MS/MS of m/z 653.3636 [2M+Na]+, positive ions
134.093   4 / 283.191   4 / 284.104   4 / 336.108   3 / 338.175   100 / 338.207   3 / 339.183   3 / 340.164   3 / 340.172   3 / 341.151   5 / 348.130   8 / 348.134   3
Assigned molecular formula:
C16H29NO3S
What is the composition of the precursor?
C32H58N2NaO6S2+
Annotate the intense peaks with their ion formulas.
134.093 C7H13NNa+
What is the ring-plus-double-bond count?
3
Structure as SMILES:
CC(C)(C)C1CCCN(C(=O)CC2CCS(=O)(=O)C2)CC1
MS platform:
Bruker timsTOF Pro 2
CE:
20/40/60 eV combined
CCS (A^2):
258.0
